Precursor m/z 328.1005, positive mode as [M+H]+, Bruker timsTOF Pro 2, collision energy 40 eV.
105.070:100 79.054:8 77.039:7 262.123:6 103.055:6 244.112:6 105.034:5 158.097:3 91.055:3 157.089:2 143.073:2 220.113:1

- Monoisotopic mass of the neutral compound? 327.0929
- Formula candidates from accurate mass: C18H17NO3S (+0.9 ppm), C10H13N7O6 (+1.5 ppm), C14H13N7OS (+9.2 ppm); 61 CHNOPSFCl formulas within 10 ppm
- Empirical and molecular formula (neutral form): C18H17NO3S
- Motif-indicating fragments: 91.055 = benzyl/tropylium; 77.039 = phenyl
- IHD? 11
- Inferred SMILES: Cc1cccc(CS(=O)(=O)Cc2cc(-c3ccccc3)on2)c1
